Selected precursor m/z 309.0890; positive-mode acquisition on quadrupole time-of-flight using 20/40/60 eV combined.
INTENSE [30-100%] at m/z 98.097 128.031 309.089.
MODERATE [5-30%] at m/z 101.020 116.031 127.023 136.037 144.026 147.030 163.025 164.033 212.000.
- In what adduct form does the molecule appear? [M+H]+
- What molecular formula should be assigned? C12H15F3N2O2S
- Assigned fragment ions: 212.000 C6H5F3NO2S+, 128.031 C6H4F2N+, 98.097 C6H12N+
- Which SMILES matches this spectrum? CC1CN(S(=O)(=O)c2ccc(C(F)(F)F)nc2)CC1C
